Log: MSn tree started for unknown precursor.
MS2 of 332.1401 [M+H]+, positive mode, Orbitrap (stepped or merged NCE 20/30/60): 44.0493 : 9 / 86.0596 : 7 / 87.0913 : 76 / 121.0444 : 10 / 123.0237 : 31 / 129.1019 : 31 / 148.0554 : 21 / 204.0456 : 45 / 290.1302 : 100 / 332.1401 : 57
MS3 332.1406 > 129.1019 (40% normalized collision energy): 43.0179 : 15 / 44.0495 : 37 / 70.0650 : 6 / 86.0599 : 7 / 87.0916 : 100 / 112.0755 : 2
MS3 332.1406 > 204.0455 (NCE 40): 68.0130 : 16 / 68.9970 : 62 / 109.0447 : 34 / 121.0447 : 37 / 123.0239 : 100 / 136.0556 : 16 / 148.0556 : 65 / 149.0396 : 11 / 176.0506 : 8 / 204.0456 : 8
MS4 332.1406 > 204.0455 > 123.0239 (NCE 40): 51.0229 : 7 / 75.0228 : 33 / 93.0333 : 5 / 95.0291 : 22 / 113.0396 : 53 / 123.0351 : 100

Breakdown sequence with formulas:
C17H19FN3O3+ -(C11H6FNO2)-> C6H13N2O+
C17H19FN3O3+ -(C6H12N2O)-> C11H7FNO2+
1. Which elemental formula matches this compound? C17H18FN3O3
2. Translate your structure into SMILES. CC(=O)N1CCN(C(=O)Cc2cc(-c3ccc(F)cc3)on2)CC1
